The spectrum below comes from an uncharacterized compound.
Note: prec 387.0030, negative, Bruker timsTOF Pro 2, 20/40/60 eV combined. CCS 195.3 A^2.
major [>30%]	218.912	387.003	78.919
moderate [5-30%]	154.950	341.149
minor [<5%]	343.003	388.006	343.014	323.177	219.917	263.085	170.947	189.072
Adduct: [M-H]-
Formula: C14H17BrN2O4S
Smiles: O=C(O)c1ccc(S(=O)(=O)N2CCN(C3CC3)CC2)c(Br)c1
Name: 3-bromo-4-[(4-cyclopropylpiperazin-1-yl)sulfonyl]benzoic acid
